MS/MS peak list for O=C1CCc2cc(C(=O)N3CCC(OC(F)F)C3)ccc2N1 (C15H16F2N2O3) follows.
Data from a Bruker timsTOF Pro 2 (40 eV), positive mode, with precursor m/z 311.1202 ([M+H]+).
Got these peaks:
[118.066 (0.126) = C8H8N+, 146.061 (0.139) = C6H9FNO2+, 174.056 (1.000)]
CCS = 173.1
